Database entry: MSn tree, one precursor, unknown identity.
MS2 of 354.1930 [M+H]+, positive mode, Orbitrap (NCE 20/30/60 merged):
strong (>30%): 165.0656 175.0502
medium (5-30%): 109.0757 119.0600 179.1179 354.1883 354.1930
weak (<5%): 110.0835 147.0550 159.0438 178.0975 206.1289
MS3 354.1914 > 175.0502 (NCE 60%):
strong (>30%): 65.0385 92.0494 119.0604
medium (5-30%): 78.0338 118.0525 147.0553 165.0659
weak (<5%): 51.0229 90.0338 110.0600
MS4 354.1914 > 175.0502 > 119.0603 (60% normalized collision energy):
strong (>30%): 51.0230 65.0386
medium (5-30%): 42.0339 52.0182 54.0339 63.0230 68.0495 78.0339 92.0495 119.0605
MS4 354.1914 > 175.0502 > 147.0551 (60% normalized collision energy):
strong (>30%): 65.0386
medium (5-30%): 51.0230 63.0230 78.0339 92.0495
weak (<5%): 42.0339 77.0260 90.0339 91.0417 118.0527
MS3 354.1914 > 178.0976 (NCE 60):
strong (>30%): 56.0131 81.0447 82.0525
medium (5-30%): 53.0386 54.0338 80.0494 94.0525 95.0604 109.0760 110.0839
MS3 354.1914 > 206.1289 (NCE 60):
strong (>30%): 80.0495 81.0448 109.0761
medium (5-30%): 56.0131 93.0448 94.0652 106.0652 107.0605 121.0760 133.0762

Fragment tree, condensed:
C19H24N5O2+ -(C10H17N3)-> C9H7N2O2+ -(C2O2)-> C7H7N2+
C19H24N5O2+ -(C10H17N3)-> C9H7N2O2+ -(CO)-> C8H7N2O+
C19H24N5O2+ -(C10H12N2O)-> C9H12N3O+
C19H24N5O2+ -(C8H8N2O)-> C11H16N3O+
- What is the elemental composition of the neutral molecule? C19H23N5O2
- Best-matching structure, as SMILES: CCn1cc(C2CCN(C(=O)c3ccc4[nH]c(=O)n(C)c4c3)CC2)cn1
